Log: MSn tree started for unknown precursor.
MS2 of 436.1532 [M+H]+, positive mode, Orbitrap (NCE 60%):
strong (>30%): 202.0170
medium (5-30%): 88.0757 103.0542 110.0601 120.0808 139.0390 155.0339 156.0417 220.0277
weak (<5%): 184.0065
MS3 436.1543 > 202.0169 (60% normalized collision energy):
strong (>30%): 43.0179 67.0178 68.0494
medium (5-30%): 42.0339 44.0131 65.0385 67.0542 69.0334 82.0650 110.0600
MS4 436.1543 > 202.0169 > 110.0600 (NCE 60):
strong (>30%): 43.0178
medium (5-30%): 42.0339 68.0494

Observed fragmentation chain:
C20H26N3O6S+ -(C13H18N2O2)-> C7H8NO4S+ -(CO3S)-> C6H8NO+
formula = C20H25N3O6S
smiles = Cc1oc(C)c(S(N)(=O)=O)c1C(=O)NCC(C(=O)N1CCOCC1)c1ccccc1
